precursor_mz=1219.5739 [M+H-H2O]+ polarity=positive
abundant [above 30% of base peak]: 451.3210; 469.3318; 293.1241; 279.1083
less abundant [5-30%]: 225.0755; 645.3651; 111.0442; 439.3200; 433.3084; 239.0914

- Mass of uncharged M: 1236.5775
- From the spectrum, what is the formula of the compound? C58H92O28
- Annotate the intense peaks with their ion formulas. 645.3651 C36H53O10+, 293.1241 C12H21O8+, 279.1083 C11H19O8+, 111.0442 C6H7O2+
- Predicted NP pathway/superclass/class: Terpenoids / Triterpenoids
- Putative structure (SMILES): CC1OC(OC2C(O)COC(OC3C(C)OC(OC4C(OC(=O)C56CCC(C)(C)CC5C5=CCC7C8(C)CC(O)C(OC9OC(C(=O)O)C(O)C(O)C9O)C(C)(CO)C8C(O)CC7(C)C5(C)CC6)OCC(O)C4O)C(O)C3O)C2O)C(O)C(O)C1O
- Name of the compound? Butyroside C
- Has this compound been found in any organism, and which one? Mimusops laurifolia, Mimusops elengi
- MS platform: Orbitrap ID-X
- Collision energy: NCE 15
